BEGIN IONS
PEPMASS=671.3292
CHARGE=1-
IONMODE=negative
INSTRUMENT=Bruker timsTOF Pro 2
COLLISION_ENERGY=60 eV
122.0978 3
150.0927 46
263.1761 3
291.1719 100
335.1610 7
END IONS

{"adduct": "[2M-H]-", "formula": "C17H24N2O5", "precursor_ion": "C34H47N4O10-", "smiles": "OC(=O)C(NC(=O)c1cc(O)nc(CC(C)C)c1)C1CCCOC1"}
